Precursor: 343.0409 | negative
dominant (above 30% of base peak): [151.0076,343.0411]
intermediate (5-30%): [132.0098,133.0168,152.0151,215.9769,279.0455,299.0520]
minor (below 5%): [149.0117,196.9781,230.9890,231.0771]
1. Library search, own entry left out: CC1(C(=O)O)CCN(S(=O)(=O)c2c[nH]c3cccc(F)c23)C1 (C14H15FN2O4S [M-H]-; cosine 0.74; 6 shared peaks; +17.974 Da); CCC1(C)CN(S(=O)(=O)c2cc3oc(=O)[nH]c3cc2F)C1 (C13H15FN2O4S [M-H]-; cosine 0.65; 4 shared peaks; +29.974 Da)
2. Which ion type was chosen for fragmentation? [M-H]-
3. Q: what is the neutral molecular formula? C13H13FN2O6S
4. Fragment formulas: 299.0520 C12H12FN2O4S-, 152.0151 C7H3FNO2-, 133.0168 C7H3NO2-
5. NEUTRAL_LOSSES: CO2 (carbon dioxide) to 299.0520
6. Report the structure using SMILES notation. c1c(S(=O)(=O)N2CC(C)C(C(=O)O)C2)c(F)cc2[nH]c(=O)oc12
7. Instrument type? Bruker timsTOF Pro 2
8. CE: 20/40/60 eV combined
9. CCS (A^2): 170.6
